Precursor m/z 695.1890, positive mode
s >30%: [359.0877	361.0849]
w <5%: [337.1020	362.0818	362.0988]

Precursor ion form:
[2M+Na]+
Which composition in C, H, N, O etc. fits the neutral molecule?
C15H17ClN4O3
Formula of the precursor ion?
C30H34Cl2N8NaO6+
MS2 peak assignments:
359.0877 C15H17ClN4NaO3+
IHD?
9
Instrument:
Bruker timsTOF Pro 2
Which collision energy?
40 eV
CCS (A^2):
250.3
